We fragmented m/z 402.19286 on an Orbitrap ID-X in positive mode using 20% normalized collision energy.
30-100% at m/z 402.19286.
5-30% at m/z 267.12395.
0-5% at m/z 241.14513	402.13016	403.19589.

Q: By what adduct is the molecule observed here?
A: [M+H]+
Q: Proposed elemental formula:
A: C23H23N5O2
Q: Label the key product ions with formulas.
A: 267.12395 C15H15N4O+
Q: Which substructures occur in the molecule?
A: ketone, urea, benzene ring, pyrrolidine
Q: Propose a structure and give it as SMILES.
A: C(=O)(Nc1cccc(C(C)=O)c1)Nc1cccc(-c2ccc(N3CCCC3)nn2)c1
Q: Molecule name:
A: 3-(3-ACETYLPHENYL)-1-{3-[6-(PYRROLIDIN-1-YL)PYRIDAZIN-3-YL]PHENYL}UREA
